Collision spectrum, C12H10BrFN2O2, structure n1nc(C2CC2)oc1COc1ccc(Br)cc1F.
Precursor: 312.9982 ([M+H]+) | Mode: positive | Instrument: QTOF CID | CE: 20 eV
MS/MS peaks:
69.0335/5
123.0557/20
124.0636/100
234.0802/2
312.9988/19
Ion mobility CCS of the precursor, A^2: 162.1
